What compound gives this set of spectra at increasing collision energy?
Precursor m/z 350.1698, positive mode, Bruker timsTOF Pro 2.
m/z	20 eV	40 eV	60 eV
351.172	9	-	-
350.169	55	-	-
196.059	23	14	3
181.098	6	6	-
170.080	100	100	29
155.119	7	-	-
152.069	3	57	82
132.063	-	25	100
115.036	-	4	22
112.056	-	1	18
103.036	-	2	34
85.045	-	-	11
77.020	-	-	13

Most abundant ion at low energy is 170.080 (C6H11F3NO+); at high energy it is 132.063 (C6H8F2N+).
Q: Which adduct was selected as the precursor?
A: [M+H]+
Q: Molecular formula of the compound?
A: C15H22F3N3O3
Q: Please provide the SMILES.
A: Cc1noc(C)c1CCCNC(=O)N1CCC(O)(C(F)(F)F)CC1
